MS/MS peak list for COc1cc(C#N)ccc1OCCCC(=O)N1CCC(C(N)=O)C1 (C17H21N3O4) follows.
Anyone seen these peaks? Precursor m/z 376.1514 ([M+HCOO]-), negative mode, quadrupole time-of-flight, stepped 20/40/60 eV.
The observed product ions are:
148.041	100	C8H6NO2-
133.017	75	C7H3NO2-
105.022	10	C6H3NO-
113.072	7	C5H9N2O-
